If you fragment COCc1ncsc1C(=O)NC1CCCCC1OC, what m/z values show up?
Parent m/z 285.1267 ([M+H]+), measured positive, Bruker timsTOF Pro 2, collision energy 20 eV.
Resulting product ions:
**s 30-100%** 81.070 / 221.074 / 253.101
**m 5-30%** 113.096 / 126.001 / 141.012 / 153.012 / 156.012 / 285.127
**w 0-5%** 79.054 / 223.090
